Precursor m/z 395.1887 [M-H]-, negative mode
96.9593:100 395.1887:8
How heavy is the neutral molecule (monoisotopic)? 396.1970. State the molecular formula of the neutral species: C21H32O5S. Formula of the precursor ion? C21H31O5S-. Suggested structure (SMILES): CC(=O)C1CCC2C3CC=C4CC(OS(=O)(=O)O)CCC4(C)C3CCC12C. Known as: pregnenolone sulfate. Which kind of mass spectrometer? Orbitrap ID-X. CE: NCE 45%.
